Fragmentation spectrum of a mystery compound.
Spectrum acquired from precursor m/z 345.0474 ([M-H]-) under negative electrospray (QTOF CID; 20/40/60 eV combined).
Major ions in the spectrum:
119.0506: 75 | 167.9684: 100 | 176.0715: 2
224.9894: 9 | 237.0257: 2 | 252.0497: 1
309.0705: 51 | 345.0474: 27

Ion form [M-H]-; neutral M computed as 345.0474 + 1.0073 = 346.0547.
Elemental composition C17H15ClN2O2S (+1.2 ppm, RDBE 11), picked from 121 formulas within 10 ppm.
Annotated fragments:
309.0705 C17H13N2O2S-, loss of hydrogen chloride (ClH)
224.9894 C9H6ClN2OS-, loss of C8H8O
167.9684 C7H3ClNS-, loss of C10H11NO2
119.0506 C8H7O-, loss of C9H7ClN2OS
Portions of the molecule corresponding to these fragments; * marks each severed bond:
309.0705 *c1c(C(=O)N(C)C(C)c2cccc(O)c2)sc2ncccc12
224.9894 *N(C)C(=O)c1sc2ncccc2c1Cl
167.9684 *c1sc2ncccc2c1Cl
119.0506 *C(C)c1cccc(O)c1
Verdict: CC(c1cccc(O)c1)N(C)C(=O)c1sc2ncccc2c1Cl (formula C17H15ClN2O2S).
